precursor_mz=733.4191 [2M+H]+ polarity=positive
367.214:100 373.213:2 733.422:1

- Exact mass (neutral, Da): 366.2056
- Determine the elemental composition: C21H26N4O2
- Key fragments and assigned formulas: 367.214 C21H27N4O2+
- Instrument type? Bruker timsTOF Pro 2
- Collision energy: 20 eV
- Collision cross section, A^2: 265.0
